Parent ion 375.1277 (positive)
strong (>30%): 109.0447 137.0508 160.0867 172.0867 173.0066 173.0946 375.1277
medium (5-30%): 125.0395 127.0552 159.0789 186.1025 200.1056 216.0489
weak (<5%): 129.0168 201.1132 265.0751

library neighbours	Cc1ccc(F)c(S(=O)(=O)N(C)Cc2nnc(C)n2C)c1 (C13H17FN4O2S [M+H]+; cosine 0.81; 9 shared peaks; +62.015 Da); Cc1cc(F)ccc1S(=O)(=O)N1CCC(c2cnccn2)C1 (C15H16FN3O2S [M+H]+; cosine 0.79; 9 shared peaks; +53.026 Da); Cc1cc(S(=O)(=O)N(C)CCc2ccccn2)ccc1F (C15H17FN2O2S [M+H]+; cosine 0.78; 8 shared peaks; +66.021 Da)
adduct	[M+H]+
formula	C18H19FN4O2S
fragments	173.0066 C7H6FO2S+, 172.0867 C10H10N3+, 160.0867 C9H10N3+
diagnostic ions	109.0447 = fluorobenzyl
smiles	Cc1cc(F)ccc1S(=O)(=O)NCCn1nc(-c2cccnc2)cc1C
instrument	Orbitrap ID-X
collision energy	NCE 45
